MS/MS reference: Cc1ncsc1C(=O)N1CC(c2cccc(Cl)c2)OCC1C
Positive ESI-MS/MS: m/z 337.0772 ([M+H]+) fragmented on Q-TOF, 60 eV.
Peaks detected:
major: 70.995 126.001 [C5H4NOS+] 162.011 [C9H5ClN+]
moderate: 73.011 84.044 [C4H6NO+] 98.006 [C4H4NS+] 100.022 [C4H6NS+] 102.046 [C8H6+] 117.057 [C8H7N+] 119.072 [C8H9N+] 125.016 [C7H6Cl+] 126.035 127.042 137.015 [C8H6Cl+] 145.053
CCS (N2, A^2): 170.9
